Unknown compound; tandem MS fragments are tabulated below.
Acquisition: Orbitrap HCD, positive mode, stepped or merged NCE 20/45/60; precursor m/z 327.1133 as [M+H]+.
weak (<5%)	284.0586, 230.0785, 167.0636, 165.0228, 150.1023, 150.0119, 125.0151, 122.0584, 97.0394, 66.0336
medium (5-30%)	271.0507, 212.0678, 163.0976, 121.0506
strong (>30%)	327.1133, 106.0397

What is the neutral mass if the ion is [M+H]+? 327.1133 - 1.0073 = 326.1060 Da.
With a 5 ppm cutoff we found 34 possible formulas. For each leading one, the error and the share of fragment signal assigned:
C14H14N8S -0.6 ppm, 95%
C13H16ClFN6O +0.6 ppm, 91%
C8H13F3N8O3 -0.8 ppm, 90%
C9H17F2N6O3P -2.3 ppm, 89%
Fragment-based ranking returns C14H14N8S; error = -0.6 ppm, RDBE = 12.
How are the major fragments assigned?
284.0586 C11H8N8S+, loss of C3H7
271.0507 C10H7N8S+, loss of butene (C4H8)
Correct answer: CC(C)Cc1cc(-c2nn3c(-c4cnccn4)nnc3s2)n[nH]1 with formula C14H14N8S
